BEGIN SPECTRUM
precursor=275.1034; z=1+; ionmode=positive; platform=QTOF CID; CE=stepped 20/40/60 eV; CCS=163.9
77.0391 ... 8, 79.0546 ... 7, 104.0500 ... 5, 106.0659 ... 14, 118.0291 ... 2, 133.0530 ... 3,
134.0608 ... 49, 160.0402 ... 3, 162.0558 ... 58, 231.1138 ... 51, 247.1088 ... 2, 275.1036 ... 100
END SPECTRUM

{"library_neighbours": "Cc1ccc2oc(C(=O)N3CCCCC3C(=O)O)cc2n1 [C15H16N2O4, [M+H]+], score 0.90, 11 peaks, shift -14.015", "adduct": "[M+H]+", "candidate_formulas": "C9H17F3N2O2S (-0.6 ppm), C14H14N2O4 (+2.8 ppm), C12H16F2N2OS (+3.6 ppm), C9H15ClN6O2 (+5.9 ppm); 33 CHNOPSFCl formulas within 10 ppm", "formula": "C14H14N2O4", "smiles": "Cc1ccc2oc(C(=O)N3CCCC3C(=O)O)cc2n1"}
